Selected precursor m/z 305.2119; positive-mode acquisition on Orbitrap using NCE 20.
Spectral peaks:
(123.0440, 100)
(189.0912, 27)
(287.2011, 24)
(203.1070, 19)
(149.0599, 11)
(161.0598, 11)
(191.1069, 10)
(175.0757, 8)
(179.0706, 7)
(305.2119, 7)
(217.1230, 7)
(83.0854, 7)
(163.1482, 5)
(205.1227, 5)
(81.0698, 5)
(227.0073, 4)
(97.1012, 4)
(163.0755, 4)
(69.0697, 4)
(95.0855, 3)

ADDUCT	[M+H-H2O]+
NEUTRAL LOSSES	H2O (water) to 287.2011
FORMULA	C19H30O4
SMILES	CC(O)CCCCCCCCCC(=O)Cc1cc(O)cc(O)c1
